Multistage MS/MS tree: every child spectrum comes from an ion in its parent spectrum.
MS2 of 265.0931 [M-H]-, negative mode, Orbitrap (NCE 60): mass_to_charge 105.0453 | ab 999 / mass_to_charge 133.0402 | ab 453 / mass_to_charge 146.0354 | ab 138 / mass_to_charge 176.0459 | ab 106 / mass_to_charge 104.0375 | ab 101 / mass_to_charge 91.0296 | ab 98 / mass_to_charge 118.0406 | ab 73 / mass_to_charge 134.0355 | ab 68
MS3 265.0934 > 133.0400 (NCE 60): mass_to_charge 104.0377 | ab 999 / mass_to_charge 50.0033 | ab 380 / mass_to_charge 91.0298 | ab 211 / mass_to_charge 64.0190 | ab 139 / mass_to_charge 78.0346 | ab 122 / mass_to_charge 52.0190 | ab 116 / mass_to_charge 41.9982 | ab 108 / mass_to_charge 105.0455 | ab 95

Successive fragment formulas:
C11H13N4O4- -(C4H8N2O3)-> C7H5N2O-
From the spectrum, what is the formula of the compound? C11H14N4O4. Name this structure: Forodesine. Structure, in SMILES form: O=c1nc[nH]c2c(C3NC(CO)C(O)C3O)c[nH]c12.
